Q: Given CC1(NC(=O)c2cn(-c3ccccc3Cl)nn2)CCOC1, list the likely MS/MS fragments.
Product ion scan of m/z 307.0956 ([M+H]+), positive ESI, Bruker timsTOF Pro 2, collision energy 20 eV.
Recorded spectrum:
medium (5-30%): 85.066 [C5H9O+], 177.022, 195.032, 223.038 [C9H8ClN4O+], 279.090
tall (>30%): 152.027, 178.006, 307.096 [C14H16ClN4O2+]
CCS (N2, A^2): 171.3
